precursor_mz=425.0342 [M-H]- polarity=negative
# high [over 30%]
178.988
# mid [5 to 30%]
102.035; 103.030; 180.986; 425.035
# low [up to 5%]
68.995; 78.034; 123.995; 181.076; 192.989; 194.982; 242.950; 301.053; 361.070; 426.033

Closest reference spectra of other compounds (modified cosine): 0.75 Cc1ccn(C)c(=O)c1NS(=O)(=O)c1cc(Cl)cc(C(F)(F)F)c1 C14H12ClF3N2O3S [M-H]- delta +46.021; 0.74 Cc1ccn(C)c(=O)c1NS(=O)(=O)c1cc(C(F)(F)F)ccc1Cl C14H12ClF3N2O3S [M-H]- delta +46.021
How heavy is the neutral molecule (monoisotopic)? 426.0417
Formula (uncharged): C19H14ClF3N2O2S
Precursor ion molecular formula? C19H13ClF3N2O2S-
MS2 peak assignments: 178.988 C7H3ClF3-, 103.030 C6H3N2-, 102.035 C7H4N-
Output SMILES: O=S(=O)(NC(c1ccccc1)c1ccccn1)c1ccc(Cl)cc1C(F)(F)F
Proposed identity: 4-chloro-N-[phenyl(pyridin-2-yl)methyl]-2-(trifluoromethyl)benzene-1-sulfonamide
Which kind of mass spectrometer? Bruker timsTOF Pro 2
Energy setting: 40 eV
CCS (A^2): 186.2
